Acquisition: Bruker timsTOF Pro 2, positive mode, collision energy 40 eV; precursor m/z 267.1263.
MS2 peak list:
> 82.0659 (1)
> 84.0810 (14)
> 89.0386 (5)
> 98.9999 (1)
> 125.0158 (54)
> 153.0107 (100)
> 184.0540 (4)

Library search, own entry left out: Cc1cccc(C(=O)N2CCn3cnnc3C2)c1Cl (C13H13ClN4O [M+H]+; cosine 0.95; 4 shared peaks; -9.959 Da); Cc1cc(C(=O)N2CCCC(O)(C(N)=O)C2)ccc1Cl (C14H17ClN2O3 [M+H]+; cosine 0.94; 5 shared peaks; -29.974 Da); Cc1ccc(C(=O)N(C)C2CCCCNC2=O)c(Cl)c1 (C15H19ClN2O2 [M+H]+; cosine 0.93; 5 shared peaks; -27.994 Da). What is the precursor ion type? [M+H]+. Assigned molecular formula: C14H19ClN2O. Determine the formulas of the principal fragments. 153.0107 C8H6ClO+; 125.0158 C7H6Cl+; 84.0810 C5H10N+. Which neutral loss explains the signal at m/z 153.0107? C6H14N2. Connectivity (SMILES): Cc1cc(C(=O)N(C)C2CCNCC2)ccc1Cl.
